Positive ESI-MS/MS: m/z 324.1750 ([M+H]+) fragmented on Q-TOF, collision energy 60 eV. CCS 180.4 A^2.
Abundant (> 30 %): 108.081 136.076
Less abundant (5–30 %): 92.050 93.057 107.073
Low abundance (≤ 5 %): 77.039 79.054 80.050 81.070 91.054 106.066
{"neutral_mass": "323.1667", "formula": "C16H25N3O2S", "fragments": "136.076 C8H10NO+, 108.081 C7H10N+, 93.057 C6H7N+", "smiles": "Cc1cc(C)c(CNC(=O)N2CCSC(C(C)C)C2)c(=O)[nH]1"}
